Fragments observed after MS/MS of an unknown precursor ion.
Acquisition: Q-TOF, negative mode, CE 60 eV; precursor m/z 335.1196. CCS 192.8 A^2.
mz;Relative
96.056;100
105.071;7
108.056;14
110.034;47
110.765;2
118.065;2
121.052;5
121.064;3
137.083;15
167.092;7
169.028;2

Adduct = [M-H]-
Neutral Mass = 336.1256
Precursor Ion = C15H19N4O3S-
Fragments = 137.083 C6H9N4-; 110.034 C4H4N3O-; 96.056 C4H6N3-
Formula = C15H20N4O3S
Rdbe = 8
Groups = sulfonamide, benzene ring, morpholine
Smiles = CCc1ccccc1S(=O)(=O)N1CCOC(c2nc(C)n[nH]2)C1
